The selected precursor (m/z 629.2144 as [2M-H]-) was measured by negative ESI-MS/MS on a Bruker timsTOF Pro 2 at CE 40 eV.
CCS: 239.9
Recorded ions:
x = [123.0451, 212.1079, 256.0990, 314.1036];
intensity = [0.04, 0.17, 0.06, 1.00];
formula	C17H17NO5
fragments	314.1036 C17H16NO5-, 256.0990 C15H14NO3-, 212.1079 C14H14NO-, 123.0451 C7H7O2-
smiles	O=C(COc1cccc(OC)c1)NCc1cccc(C(=O)O)c1
